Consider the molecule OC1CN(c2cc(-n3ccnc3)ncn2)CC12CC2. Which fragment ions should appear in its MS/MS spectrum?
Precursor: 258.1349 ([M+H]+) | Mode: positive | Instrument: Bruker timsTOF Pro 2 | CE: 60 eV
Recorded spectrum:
ms2 <- data.frame(masses = c(68.014, 69.046, 77.039, 79.029, 79.055, 80.051, 81.045, 81.058, 91.055, 92.038, 93.045, 94.040, 94.066, 96.081, 109.040, 118.040, 119.048, 120.056, 147.067, 174.078),
  heights = c(14, 47, 100, 18, 41, 40, 14, 17, 28, 24, 86, 26, 55, 21, 15, 94, 81, 54, 49, 56))
CCS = 165.9
